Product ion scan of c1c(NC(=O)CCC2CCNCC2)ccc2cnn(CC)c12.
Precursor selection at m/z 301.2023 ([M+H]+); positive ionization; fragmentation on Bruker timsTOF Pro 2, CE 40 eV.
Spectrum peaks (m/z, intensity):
large (over 30%) | 122.097 140.107 162.103
medium (5 to 30%) | 82.065 93.070 95.086 96.081 97.065 133.064 134.072 160.087
small (up to 5%) | 112.112
Ion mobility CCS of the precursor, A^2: 181.4
